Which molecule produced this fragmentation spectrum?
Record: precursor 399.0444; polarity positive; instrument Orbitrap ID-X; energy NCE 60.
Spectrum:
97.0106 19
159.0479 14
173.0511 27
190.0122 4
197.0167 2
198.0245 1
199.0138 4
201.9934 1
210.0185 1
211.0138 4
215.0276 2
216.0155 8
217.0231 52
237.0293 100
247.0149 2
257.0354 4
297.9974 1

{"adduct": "[M+H]+", "formula": "C17H13F3N2O2S2", "groups": "ester, aniline nitrogen, benzene ring, thiophene, thiazole, trifluoromethyl", "smiles": "O=C(Cc1cccs1)OC1CN(c2nc3c(C(F)(F)F)cccc3s2)C1"}
